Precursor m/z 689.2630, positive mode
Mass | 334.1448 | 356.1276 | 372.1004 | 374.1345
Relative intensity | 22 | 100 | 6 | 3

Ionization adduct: [2M+Na]+
What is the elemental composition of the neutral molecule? C21H19NO3
MS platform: Bruker timsTOF Pro 2
CE: 20 eV
Collision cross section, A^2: 249.4
